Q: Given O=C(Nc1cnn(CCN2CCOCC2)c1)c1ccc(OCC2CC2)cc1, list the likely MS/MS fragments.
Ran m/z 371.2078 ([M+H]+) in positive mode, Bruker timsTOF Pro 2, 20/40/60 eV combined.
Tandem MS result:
Ion m/z = 114.092,371.208,70.065,84.081,121.029
Relative intensity = 100,67,8,6,2
